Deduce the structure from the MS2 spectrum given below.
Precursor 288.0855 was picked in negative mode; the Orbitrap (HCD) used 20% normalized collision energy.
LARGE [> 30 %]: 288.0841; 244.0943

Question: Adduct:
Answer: [M-H]-
Question: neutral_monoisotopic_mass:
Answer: 289.0926
Question: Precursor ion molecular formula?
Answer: C13H13F3NO3-
Question: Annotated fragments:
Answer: 244.0943 C12H13F3NO-
Question: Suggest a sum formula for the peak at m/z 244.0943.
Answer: C12H13F3NO-
Question: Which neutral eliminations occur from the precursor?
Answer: CO2 (carbon dioxide) to 244.0943
Question: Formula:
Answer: C13H14F3NO3
Question: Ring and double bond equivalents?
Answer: 6
Question: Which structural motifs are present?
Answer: carboxylic acid, tertiary amine, benzene ring, morpholine, trifluoromethyl
Question: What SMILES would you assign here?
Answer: O=C(O)c1ccc(CN2CCOCC2)c(C(F)(F)F)c1
